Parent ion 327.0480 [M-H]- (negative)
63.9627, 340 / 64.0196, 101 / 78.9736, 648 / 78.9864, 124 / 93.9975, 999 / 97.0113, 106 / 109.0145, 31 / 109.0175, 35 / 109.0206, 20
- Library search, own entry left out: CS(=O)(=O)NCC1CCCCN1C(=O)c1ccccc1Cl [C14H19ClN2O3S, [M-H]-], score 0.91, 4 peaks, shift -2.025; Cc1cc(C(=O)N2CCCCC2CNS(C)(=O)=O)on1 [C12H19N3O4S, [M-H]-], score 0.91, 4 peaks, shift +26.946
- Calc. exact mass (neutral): 328.0551
- Candidate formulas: C13H16N2O4S2 (+0.4 ppm), C9H16N2O9S (-7.2 ppm), C13H17ClN4S2 (-9.3 ppm), C13H8F4N4O2 (-9.3 ppm); 99 CHNOPSFCl formulas within 10 ppm
- Chemical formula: C13H16N2O4S2
- Can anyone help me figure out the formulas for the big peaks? 109.0175 C5H3NO2-, 97.0113 C5H5S-, 93.9975 CH4NO2S-, 78.9864 CH3O2S-, 78.9736 HNO2S-, 64.0196 C4H2N-, 63.9627 O2S-
- Loss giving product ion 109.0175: C8H12NO2S2
- Give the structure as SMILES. Cc1ccc(CNC(=O)c2ccc(CNS(C)(=O)=O)o2)s1
- Name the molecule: 5-(methanesulfonamidomethyl)-N-[(5-methylthiophen-2-yl)methyl]furan-2-carboxamide
- Which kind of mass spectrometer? Bruker timsTOF Pro 2
- Which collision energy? 60 eV
- CCS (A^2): 180.3
